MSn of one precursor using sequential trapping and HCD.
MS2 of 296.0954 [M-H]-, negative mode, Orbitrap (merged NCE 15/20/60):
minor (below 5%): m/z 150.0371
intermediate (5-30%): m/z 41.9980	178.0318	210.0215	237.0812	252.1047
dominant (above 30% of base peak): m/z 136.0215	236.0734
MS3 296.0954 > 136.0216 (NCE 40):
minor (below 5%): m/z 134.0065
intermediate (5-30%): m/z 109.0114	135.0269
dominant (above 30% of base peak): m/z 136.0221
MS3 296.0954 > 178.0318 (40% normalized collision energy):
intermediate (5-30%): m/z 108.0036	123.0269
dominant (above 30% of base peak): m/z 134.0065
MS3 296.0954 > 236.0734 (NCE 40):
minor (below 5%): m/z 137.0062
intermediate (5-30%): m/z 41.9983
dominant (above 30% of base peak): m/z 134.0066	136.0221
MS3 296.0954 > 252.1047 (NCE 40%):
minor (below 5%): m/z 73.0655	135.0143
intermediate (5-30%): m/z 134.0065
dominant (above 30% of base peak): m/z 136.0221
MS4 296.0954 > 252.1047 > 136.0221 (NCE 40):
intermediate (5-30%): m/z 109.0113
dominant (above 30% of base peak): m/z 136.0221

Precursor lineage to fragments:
C14H18NO4S- -(C7H12O4)-> C7H6NS-
C14H18NO4S- -(C5H10O3)-> C9H8NOS-
C14H18NO4S- -(C2H4O2)-> C12H14NO2S-
C14H18NO4S- -(CO2)-> C13H18NO2S- -(C6H12O2)-> C7H6NS-
1. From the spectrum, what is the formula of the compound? C14H19NO4S
2. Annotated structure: CSc1ccc(C(NC(=O)OC(C)(C)C)C(=O)O)cc1
